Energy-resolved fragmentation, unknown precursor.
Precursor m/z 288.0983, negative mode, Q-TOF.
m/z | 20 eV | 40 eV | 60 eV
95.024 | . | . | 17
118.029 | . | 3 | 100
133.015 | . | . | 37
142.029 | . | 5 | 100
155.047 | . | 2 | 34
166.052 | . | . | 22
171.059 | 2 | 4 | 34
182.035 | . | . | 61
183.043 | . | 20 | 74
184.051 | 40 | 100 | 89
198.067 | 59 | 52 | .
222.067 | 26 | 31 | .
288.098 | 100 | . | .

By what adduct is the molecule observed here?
[M-H]-
Give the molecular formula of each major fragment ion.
222.067 C13H8N3O-, 198.067 C11H8N3O-, 184.051 C10H6N3O-, 182.035 C10H4N3O-
Neutral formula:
C14H15N3O4
Structure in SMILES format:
OCC(O)(CO)CNc1ncnc2c1oc1ccccc12
